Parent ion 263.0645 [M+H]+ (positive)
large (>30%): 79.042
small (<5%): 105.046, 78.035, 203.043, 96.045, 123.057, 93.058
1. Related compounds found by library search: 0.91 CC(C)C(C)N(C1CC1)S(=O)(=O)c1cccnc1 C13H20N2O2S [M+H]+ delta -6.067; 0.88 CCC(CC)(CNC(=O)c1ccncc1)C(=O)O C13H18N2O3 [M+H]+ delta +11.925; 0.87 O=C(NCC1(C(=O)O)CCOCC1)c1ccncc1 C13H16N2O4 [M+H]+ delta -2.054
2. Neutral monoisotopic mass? 262.0565
3. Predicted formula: C10H9F3N2O3
4. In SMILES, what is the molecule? O=C(O)CC(NC(=O)c1ccncc1)C(F)(F)F
5. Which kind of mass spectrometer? Bruker timsTOF Pro 2
6. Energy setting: 60 eV
7. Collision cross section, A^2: 158.2
